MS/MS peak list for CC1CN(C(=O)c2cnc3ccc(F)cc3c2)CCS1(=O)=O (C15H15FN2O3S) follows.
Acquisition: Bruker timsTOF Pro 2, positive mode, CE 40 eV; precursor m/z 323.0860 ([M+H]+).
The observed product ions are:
mz:146.041 i:32 annotation:C9H5FN+; mz:148.056 i:22 annotation:C9H7FN+; mz:161.064 i:4; mz:174.036 i:17 annotation:C10H5FNO+; mz:176.051 i:100 annotation:C10H7FNO+; mz:188.051 i:2 annotation:C11H7FNO+; mz:202.063 i:4; mz:215.062 i:3 annotation:C12H8FN2O+; mz:217.078 i:5 annotation:C12H10FN2O+; mz:323.087 i:17 annotation:C15H16FN2O3S+
